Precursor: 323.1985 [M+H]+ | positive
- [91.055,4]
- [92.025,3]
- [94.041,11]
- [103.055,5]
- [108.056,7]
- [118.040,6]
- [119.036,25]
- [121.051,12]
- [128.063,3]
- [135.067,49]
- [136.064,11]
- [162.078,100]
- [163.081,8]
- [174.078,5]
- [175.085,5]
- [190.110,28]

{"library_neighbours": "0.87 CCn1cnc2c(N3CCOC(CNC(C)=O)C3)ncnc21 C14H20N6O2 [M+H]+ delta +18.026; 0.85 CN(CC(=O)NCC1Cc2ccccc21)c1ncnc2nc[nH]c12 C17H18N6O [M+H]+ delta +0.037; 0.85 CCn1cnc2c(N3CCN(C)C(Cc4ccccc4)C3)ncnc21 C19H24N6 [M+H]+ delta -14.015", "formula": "C18H22N6", "fragments": "190.110 C9H12N5+; 162.078 C7H8N5+; 135.067 C6H7N4+; 121.051 C5H5N4+; 119.036 C5H3N4+", "smiles": "CCn1cnc2c(N3CCN(C)CC3c3ccccc3)ncnc21", "instrument": "Bruker timsTOF Pro 2", "collision_energy": "60 eV", "ccs": "176.1"}
